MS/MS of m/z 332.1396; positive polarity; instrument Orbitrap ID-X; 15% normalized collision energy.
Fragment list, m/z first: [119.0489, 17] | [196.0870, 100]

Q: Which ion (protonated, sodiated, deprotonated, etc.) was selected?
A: [M+H]+
Q: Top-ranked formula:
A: C20H17N3O2
Q: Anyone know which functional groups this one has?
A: amide; imide; benzene ring; pyrimidine
Q: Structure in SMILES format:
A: Cc1cccc(C(=O)N(C(=O)c2cccc(C)c2)c2ncccn2)c1
